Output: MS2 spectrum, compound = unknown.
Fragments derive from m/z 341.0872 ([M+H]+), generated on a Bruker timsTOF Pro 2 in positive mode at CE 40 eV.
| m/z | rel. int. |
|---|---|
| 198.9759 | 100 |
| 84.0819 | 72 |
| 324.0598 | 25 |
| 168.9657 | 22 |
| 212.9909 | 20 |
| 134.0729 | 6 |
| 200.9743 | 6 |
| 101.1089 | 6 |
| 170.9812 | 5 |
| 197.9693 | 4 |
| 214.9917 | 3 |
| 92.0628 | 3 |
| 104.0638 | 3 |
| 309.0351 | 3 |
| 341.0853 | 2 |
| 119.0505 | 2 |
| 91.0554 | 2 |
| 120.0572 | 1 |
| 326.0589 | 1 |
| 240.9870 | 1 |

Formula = C15H21BrN2O2
Smiles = COc1ccc(Br)cc1CCC(=O)N1CCCC1CN
Name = 1-[2-(aminomethyl)pyrrolidin-1-yl]-3-(5-bromo-2-methoxyphenyl)propan-1-one
